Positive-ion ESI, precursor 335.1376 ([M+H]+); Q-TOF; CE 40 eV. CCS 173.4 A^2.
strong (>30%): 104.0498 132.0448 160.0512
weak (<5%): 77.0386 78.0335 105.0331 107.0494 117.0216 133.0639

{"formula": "C16H14N8O", "smiles": "Cn1nnc2cc(C(=O)Nc3ccc(Cc4nnn[nH]4)cc3)ccc21"}
